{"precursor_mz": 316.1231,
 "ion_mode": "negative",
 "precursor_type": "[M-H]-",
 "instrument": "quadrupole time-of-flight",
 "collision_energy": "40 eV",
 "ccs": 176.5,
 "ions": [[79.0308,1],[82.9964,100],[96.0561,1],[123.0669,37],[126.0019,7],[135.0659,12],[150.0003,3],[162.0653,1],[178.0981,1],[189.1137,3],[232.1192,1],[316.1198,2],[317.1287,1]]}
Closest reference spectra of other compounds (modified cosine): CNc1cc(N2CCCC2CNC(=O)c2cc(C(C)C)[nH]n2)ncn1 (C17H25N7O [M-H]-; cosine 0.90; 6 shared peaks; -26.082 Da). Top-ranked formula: C15H19N5OS. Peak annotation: 135.0659 C6H7N4-; 123.0669 C5H7N4-; 82.9964 C4H3S-. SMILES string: C1CCN(c2cc(NC)ncn2)C1CNC(=O)c1ccsc1.
